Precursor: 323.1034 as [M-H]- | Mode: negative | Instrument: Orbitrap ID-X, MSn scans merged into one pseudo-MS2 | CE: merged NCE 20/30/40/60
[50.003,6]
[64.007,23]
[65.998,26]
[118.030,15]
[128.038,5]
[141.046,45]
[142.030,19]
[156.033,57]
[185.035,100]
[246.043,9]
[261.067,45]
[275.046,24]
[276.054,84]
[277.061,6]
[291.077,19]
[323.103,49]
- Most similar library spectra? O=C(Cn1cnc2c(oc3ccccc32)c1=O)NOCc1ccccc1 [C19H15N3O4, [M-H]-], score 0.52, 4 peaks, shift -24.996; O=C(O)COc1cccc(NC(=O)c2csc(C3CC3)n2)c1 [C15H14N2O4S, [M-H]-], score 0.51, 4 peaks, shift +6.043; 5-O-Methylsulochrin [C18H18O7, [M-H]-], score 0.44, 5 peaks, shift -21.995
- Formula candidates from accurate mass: C18H16N2O4 (-1.0 ppm), C13H17ClN6O2 (+1.6 ppm), C11H22ClN4O3P (-3.5 ppm); 31 CHNOPSFCl formulas within 5 ppm
- Best-fit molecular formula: C18H16N2O4
- What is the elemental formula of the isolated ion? C18H15N2O4-
- Write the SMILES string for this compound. COC(=O)c1ncn(-c2ccc(OC)cc2)c1-c1ccccc1O
